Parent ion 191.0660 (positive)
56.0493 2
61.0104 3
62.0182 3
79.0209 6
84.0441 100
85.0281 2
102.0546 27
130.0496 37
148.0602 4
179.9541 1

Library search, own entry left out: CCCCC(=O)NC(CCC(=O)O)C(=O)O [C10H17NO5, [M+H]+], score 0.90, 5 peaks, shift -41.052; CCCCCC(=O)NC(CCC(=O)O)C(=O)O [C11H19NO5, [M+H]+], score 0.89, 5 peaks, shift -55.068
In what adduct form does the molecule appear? [M+H]+
exact_mass_neutral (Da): 190.0590
Candidate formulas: C6H10N2O5 (-1.3 ppm), C9H15ClS (+2.2 ppm), C12H8F2 (-3.6 ppm)
Neutral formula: C6H10N2O5
Functional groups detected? carboxylic acid, urea
Can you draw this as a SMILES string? NC(=O)NC(CCC(=O)O)C(=O)O
Proposed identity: Carglumic acid
Which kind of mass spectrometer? Orbitrap ID-X
Energy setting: 30% (normalized)
